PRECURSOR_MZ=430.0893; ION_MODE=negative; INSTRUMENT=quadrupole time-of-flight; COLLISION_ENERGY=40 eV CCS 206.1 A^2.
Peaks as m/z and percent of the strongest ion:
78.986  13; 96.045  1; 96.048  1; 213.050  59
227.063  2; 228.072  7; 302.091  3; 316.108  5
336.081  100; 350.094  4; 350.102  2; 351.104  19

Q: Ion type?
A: [M-H]-
Q: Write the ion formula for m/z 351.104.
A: C19H17N3O2S-
Q: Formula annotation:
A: C20H21N3O4S2
Q: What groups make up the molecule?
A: amide; aniline nitrogen; sulfonamide; benzene ring; furan; thiazole
Q: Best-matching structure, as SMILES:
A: CC1Cc2cc(-c3csc(CC(=O)NCc4ccco4)n3)ccc2N1S(C)(=O)=O
